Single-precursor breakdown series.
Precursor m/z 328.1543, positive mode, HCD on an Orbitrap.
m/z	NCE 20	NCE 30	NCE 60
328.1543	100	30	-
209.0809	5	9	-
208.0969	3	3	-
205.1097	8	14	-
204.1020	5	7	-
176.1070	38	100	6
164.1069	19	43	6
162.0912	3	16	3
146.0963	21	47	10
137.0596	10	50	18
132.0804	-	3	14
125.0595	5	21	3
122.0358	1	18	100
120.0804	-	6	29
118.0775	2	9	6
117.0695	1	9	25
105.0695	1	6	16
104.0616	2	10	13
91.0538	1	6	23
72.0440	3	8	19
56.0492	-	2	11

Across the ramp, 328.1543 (C19H22NO4+) is the base peak at the low end and 122.0358 (C7H6O2+) at the high end.
ADDUCT: [M+H]+
FRAGMENTS: 205.1097 C12H15NO2+, 176.1070 C11H14NO+, 164.1069 C10H14NO+, 162.0912 C10H12NO+, 146.0963 C10H12N+, 137.0596 C8H9O2+, 132.0804 C9H10N+, 125.0595 C7H9O2+
FORMULA: C19H21NO4
SMILES: COc1ccccc1OCC(=O)N1CCOC(c2ccccc2)C1
